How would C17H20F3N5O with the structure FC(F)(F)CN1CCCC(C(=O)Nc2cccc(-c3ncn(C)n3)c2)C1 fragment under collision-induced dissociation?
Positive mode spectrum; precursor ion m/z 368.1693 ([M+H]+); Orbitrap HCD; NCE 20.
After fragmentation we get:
166.0837 [53] C7H11F3N+
175.0978 [100] C9H11N4+
184.0758 [3] C12H10NO+
194.0787 [25] C8H11F3NO+
203.0561 [4]
350.1584 [3] C17H19F3N5+
368.1690 [32] C17H21F3N5O+
